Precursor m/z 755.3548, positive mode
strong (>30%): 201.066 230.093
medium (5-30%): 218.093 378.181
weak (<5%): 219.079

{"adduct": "[2M+H]+", "neutral_mass": "377.1739", "formula": "C22H23N3O3", "smiles": "COc1cccc(-c2cc(C(=O)NCC3CCOC3c3ccccc3)[nH]n2)c1", "instrument": "Bruker timsTOF Pro 2", "collision_energy": "40 eV", "ccs": "282.0"}
